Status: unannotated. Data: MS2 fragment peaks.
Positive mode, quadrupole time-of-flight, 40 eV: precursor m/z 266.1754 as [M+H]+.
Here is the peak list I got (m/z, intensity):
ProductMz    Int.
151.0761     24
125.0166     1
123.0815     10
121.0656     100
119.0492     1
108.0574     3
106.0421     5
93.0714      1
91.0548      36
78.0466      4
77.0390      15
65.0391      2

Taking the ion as [M+H]+, the neutral mass is 266.1754 - 1.0073 = 265.1681 Da.
8 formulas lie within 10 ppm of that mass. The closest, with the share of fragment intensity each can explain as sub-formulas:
C15H23NO3 +1.2 ppm, 98%
C10H24ClN5O +4.5 ppm, 14%
C9H24N5O2P +5.1 ppm, 7%
C8H20FN7O2 +7.1 ppm, 19%
C13H20FN5 -8.1 ppm, 29%
Since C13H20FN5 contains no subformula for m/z 121.0656, and C15H23NO3 yields C8H9O+, the latter is preferred.
The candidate C15H23NO3 wins on explained fragment intensity; error +1.2 ppm, RDBE 5.
Product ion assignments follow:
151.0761 C9H11O2+, loss of C6H13NO
123.0815 C8H11O+, loss of C7H13NO2
121.0656 C8H9O+, loss of C7H15NO2
106.0421 C7H6O+, loss of C8H18NO2
91.0548 C7H7+, loss of C8H17NO3; benzyl/tropylium
78.0466 C6H6+, loss of C9H18NO3
77.0390 C6H5+, loss of C9H19NO3; phenyl
Substructures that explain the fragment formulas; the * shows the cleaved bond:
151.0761 *Cc1cc(OC)ccc1OC
ID: c1(CNC2CCC(O)CC2)cc(OC)ccc1OC  FORMULA: C15H23NO3
